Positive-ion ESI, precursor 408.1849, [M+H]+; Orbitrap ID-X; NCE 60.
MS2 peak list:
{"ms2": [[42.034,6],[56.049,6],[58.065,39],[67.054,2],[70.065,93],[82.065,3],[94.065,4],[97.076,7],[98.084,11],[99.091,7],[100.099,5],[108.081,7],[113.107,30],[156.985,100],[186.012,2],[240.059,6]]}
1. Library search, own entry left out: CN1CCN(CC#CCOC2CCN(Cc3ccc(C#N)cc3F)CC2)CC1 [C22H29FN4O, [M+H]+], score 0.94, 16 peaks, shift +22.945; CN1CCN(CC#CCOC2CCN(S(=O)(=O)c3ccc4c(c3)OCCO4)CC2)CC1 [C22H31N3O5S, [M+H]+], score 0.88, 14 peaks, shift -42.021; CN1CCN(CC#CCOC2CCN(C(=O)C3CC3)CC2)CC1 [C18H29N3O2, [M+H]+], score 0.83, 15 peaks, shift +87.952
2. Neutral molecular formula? C21H27ClFN3O2
3. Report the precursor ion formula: C21H28ClFN3O2+
4. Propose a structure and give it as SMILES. C1CN(CC#CCOC2CCN(C(=O)c3c(F)cccc3Cl)CC2)CCN1C
